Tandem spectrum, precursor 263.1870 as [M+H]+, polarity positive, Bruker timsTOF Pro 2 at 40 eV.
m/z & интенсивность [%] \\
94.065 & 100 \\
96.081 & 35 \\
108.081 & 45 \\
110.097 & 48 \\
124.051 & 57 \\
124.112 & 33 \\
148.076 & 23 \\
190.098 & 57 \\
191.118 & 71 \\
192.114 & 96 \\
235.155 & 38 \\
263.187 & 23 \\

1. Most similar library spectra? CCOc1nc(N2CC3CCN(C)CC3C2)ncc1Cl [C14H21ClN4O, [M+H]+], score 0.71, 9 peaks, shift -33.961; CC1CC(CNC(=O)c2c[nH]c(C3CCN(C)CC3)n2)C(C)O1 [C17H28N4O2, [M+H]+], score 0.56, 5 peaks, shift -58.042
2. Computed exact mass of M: 262.1794
3. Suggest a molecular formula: C14H22N4O
4. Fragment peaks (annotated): 192.114 C10H14N3O+, 191.118 C11H15N2O+, 94.065 C6H8N+
5. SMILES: CCOc1cc(N2CC3CCN(C)CC3C2)ncn1
6. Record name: 4-ethoxy-6-{5-methyl-octahydro-1H-pyrrolo[3,4-c]pyridin-2-yl}pyrimidine
